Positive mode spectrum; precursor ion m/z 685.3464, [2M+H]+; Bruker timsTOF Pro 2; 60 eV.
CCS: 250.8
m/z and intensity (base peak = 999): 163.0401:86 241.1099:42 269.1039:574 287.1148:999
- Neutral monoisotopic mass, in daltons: 342.1692
- Report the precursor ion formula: C36H45N8O6+
- Annotate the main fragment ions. 287.1148 C14H15N4O3+; 269.1039 C14H13N4O2+; 163.0401 C9H7O3+
- Which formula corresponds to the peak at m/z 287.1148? C14H15N4O3+
- Formula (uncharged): C18H22N4O3
- What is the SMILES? Cc1cc(C(=O)OC(C)(C)C)cc(C(=O)N2CCn3cnnc3C2)c1
- Structure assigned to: tert-butyl 3-methyl-5-{5H,6H,7H,8H-[1,2,4]triazolo[4,3-a]pyrazine-7-carbonyl}benzoate
